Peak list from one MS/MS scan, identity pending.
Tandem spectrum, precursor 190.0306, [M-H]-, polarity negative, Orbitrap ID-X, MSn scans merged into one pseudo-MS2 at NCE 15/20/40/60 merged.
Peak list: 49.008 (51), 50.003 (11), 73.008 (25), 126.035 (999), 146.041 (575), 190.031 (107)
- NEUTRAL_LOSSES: CO2 (carbon dioxide) to 146.041
- Give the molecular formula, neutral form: C10H6FNO2
- 2D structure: O=C(O)c1cnc2ccc(F)cc2c1
